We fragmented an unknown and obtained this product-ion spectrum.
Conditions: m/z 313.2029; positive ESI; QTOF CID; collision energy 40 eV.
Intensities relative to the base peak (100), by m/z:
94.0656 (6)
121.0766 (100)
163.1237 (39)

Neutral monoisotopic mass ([M+H]+): 313.2029 - 1.0073 = 312.1956 Da
Elemental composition C18H24N4O (+2.0 ppm, RDBE 9), picked from 20 formulas within 10 ppm.
Product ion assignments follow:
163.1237 C10H15N2+, loss of C8H10N2O
121.0766 C7H9N2+, loss of C11H16N2O
94.0656 C6H8N+, loss of C12H17N3O
Matched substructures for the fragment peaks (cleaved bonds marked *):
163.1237 *C1CCCc2cn(C(C)C)nc21
The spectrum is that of 4,5-dimethyl-N-[2-(propan-2-yl)-4,5,6,7-tetrahydro-2H-indazol-7-yl]pyridine-2-carboxamide, C18H24N4O, SMILES Cc1cnc(C(=O)NC2CCCc3cn(C(C)C)nc32)cc1C.
